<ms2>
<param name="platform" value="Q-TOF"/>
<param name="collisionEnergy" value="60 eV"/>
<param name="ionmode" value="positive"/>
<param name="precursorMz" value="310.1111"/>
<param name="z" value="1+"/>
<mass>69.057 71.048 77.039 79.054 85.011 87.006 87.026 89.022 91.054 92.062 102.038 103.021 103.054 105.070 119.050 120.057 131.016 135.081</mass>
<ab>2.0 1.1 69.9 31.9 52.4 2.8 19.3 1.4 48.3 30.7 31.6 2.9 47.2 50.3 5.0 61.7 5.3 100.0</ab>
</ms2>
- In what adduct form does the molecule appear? [M+H]+
- Formula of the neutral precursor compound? C15H19NO4S
- What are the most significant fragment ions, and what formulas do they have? 135.081 C9H11O+, 120.057 C8H8O+, 77.039 C6H5+
- Structural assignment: COc1cc(CC(=O)NC2(C(=O)O)CCSC2)ccc1C
